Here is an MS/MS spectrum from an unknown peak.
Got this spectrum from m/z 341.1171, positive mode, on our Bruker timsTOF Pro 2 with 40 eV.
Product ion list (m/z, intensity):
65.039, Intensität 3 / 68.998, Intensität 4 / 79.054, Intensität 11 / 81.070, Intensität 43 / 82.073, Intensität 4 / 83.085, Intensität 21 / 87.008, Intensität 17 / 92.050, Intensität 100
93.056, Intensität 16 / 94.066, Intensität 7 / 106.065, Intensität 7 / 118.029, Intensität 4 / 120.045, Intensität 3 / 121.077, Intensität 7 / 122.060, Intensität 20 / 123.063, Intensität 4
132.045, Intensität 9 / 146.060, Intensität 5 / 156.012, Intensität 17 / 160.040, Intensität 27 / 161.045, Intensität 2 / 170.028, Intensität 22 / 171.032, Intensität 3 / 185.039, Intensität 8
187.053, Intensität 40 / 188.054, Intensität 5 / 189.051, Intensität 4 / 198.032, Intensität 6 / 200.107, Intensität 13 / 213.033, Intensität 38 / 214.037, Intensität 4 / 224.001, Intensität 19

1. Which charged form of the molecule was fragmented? [M+H]+
2. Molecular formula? C15H20N2O5S
3. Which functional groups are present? carboxylic acid, amide, sulfonamide, benzene ring
4. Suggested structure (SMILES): CNS(=O)(=O)c1cccc(NC(=O)C(C(=O)O)C2CCCC2)c1
